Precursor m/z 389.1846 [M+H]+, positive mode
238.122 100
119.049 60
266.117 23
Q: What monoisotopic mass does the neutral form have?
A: 388.1787
Q: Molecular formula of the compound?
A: C24H24N2O3
Q: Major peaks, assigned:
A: 266.117 C17H16NO2+; 238.122 C16H16NO+; 119.049 C8H7O+
Q: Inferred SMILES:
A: COc1ccc(NC(=O)C(Cc2ccccc2)NC(=O)c2ccc(C)cc2)cc1
Q: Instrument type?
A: Orbitrap ID-X
Q: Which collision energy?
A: NCE 20
